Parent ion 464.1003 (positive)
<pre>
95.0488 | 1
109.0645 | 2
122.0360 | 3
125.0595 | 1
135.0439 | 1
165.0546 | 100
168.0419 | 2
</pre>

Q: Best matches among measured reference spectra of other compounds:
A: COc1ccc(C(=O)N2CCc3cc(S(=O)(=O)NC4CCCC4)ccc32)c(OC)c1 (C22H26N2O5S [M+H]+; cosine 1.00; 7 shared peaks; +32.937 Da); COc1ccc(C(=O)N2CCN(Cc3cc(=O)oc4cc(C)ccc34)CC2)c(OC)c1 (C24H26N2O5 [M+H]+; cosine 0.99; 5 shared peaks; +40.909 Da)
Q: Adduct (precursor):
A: [M+H]+
Q: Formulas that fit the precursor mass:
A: C23H18FN5OS2 (-1.4 ppm), C22H22FNO5S2 (+1.5 ppm), C18H22FNO10S (-3.9 ppm); 174 CHNOPSFCl formulas within 5 ppm
Q: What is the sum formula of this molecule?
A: C22H22FNO5S2
Q: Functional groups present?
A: amide, sulfone, methoxy, benzene ring, thiophene, aryl fluoride
Q: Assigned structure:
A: COc1ccc(C(=O)NCC(c2cccs2)S(=O)(=O)c2ccc(F)c(C)c2)c(OC)c1
Q: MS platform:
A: Orbitrap ID-X
Q: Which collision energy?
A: NCE 60%
